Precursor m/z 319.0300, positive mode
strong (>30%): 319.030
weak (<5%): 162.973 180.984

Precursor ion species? [M+H]+
Calc. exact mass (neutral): 318.0230
Formulas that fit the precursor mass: C15H11ClN2O2S (-0.8 ppm), C12H14O6S2 (-1.4 ppm), C8H2F4N8O2 (-3.0 ppm); 45 CHNOPSFCl formulas within 5 ppm
Based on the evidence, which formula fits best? C15H11ClN2O2S
rdbe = 11
Q: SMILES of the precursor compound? O=C(NCc1ccnc(-c2ccco2)c1)c1ccc(Cl)s1
MS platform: Orbitrap ID-X
Collision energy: 20% (normalized)
